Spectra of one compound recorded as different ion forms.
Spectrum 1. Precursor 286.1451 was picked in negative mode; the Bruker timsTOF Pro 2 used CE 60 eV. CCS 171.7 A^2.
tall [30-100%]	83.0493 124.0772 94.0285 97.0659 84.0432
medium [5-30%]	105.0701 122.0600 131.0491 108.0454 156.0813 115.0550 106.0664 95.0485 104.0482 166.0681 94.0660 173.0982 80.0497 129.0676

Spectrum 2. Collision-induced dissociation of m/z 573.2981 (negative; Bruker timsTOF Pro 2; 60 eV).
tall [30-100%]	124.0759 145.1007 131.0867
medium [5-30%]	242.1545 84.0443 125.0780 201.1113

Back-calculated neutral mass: 287.1524 from 286.1451 as [M-H]-; 287.1527 from 573.2981 as [2M-H]-.
{"formula": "C17H21NO3", "fragments": "from the [M-H]- precursor, 124.0772 C7H10NO-, 105.0701 C8H9-, 97.0659 C6H9O-, 94.0285 C5H4NO-, 83.0493 C5H7O-", "smiles": "Cc1ccccc1C1CC(C)N(C(=O)C2(C(=O)O)CC2)C1"}
